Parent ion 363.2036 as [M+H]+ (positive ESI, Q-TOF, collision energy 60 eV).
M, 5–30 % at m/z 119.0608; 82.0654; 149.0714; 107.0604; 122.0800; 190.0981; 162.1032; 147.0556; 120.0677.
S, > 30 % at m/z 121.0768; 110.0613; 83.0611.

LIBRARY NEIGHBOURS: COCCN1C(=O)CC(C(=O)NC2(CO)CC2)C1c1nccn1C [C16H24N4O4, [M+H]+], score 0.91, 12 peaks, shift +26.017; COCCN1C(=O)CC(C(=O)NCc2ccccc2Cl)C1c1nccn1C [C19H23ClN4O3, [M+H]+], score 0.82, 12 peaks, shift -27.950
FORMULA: C18H26N4O4
SMILES: COCCN1C(=O)CC(C(=O)NCC2=CCCOC2)C1c1nccn1C
